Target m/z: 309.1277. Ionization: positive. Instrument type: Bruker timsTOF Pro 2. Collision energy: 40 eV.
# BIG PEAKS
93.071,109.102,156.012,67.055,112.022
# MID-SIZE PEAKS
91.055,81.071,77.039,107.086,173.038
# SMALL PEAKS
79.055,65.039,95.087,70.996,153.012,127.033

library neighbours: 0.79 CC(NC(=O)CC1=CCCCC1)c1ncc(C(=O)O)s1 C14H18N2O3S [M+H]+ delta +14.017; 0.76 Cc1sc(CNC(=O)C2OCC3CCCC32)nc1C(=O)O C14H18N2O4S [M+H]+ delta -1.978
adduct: [M+H]+
formula: C15H20N2O3S
groups: carboxylic acid, amide, thiazole
smiles: CC1CC2CC2CC1C(=O)NCc1nc(CC(=O)O)cs1
